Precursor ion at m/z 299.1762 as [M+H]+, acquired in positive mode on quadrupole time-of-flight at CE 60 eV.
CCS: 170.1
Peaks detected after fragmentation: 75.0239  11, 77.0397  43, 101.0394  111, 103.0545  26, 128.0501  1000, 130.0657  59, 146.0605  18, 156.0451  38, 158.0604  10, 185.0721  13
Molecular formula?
C18H22N2O2
Output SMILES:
COCC1CCCCN(C(=O)c2cncc3ccccc23)C1
